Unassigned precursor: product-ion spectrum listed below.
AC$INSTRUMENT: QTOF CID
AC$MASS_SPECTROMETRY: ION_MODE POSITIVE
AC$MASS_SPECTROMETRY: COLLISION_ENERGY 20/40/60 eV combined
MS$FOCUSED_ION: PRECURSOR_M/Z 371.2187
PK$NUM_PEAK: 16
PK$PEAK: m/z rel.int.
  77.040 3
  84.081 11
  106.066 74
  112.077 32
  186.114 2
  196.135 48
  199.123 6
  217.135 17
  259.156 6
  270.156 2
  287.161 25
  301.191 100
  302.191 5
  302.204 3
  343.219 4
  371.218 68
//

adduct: [M+H]+
neutral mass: 370.2117
formula: C19H26N6O2
rdbe: 10
smiles: CC(C)(C)C(=O)N1CCC(C(=O)Nc2ccc(Cc3nnn[nH]3)cc2)CC1
